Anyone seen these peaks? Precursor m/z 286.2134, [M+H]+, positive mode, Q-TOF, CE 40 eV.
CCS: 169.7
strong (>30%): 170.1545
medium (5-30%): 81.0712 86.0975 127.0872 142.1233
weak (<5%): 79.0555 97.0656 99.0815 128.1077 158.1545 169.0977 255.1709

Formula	C14H27N3O3
Smiles	CCCN(CCC(=O)NC(=O)NC)CC1CCCCO1
